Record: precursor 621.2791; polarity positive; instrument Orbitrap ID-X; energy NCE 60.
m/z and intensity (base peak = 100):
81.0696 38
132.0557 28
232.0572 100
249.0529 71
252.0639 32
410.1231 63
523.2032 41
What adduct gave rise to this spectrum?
[M+H]+
Formulas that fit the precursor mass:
C33H35F3N6O3 (-0.7 ppm), C35H47ClF2OS2 (-1.1 ppm), C29H47Cl2FN4O3S (-1.9 ppm), C37H42ClFO5 (+2.2 ppm); 319 CHNOPSFCl formulas within 5 ppm
What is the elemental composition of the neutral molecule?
C33H35F3N6O3
Determine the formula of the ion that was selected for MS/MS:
C33H36F3N6O3+
Structure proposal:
N(c1n[nH]c2ccc(-c3ccccc3OC(F)(F)F)cc12)c1nc2cc(C(=O)NCCC(C)C)ccc2n1C1CCC(O)CC1
Identify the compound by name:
IRAK inhibitor 4
